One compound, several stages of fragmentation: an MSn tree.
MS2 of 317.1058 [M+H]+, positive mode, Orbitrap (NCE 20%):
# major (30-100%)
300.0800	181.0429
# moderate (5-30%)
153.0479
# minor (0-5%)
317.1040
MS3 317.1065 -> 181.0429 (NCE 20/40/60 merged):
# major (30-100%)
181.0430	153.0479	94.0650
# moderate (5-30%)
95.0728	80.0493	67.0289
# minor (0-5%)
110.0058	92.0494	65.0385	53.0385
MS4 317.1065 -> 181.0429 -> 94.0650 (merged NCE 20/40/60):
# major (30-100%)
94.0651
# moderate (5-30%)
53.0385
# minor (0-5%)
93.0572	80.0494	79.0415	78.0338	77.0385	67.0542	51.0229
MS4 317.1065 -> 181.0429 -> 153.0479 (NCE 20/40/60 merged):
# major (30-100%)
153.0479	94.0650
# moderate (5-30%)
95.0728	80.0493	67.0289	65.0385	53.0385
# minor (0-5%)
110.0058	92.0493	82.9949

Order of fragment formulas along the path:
C15H17N4O2S+ -(C7H8N2O)-> C8H9N2OS+ -(C2HNOS)-> C6H8N+
C15H17N4O2S+ -(C7H8N2O)-> C8H9N2OS+ -(CO)-> C7H9N2S+
formula	C15H16N4O2S
smiles	Cc1cc(C)nc(SCC(=O)Nc2oc(C)c(C)c2C#N)n1
